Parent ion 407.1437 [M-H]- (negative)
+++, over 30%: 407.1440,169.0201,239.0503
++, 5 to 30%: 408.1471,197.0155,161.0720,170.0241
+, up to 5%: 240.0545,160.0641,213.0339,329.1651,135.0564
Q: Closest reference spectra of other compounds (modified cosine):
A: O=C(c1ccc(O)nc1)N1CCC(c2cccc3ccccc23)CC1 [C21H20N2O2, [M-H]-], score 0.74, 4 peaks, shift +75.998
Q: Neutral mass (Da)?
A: 408.1508
Q: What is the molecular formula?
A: C23H24N2O3S
Q: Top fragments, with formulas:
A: 169.0201 C7H7NO2S-, 161.0720 C9H9N2O-, 160.0641 C9H8N2O-
Q: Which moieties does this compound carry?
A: amide; aniline nitrogen; sulfonamide; benzene ring
Q: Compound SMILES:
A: CC(NC(=O)c1ccc(NS(C)(=O)=O)cc1)C(c1ccccc1)c1ccccc1
Q: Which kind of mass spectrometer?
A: Bruker timsTOF Pro 2
Q: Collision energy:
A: 20/40/60 eV combined
Q: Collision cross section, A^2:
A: 211.8
